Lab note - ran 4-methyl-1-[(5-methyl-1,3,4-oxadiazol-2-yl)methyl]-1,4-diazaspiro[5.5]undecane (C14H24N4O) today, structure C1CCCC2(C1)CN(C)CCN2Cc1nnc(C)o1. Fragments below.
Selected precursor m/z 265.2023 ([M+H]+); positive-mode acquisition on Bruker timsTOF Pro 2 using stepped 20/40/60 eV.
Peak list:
strong (>30%): 181.1705 [C11H21N2+] 265.2026 [C14H25N4O+]
medium (5-30%): 95.0858 [C7H11+] 124.1124 [C8H14N+] 138.1284 [C9H16N+] 152.1439 [C10H18N+]
weak (<5%): 67.0544 [C5H7+] 85.0396 [C3H5N2O+] 85.0762 [C4H9N2+] 87.0916 [C4H11N2+] 93.0703 [C7H9+] 110.0962 [C7H12N+] 126.1279 [C8H16N+] 140.0823 [C6H10N3O+]
Collision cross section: 159.8
